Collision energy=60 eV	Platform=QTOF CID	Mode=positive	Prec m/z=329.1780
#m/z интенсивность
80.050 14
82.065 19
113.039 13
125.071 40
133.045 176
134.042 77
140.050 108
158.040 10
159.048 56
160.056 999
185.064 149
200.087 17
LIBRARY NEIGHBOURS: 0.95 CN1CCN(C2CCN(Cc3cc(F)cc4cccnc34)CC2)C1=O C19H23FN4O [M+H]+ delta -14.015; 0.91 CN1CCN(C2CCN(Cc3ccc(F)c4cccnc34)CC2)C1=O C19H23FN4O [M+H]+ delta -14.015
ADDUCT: [M+H]+
NEUTRAL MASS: 328.1699
CANDIDATE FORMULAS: C18H21FN4O (+2.4 ppm), C13H28O9 (-7.9 ppm), C16H31Cl2FO (-8.8 ppm), C11H26FN4O4P (+9.6 ppm), C17H29ClN2S (-10.0 ppm); 40 CHNOPSFCl formulas within 10 ppm
FORMULA: C18H21FN4O
FRAGMENTS: 185.064 C12H8FN+; 160.056 C10H7FN+; 159.048 C10H6FN+; 140.050 C10H6N+; 125.071 C6H9N2O+
SMILES: O=C1NCCN1C1CCN(Cc2cc(F)cc3cccnc23)CC1
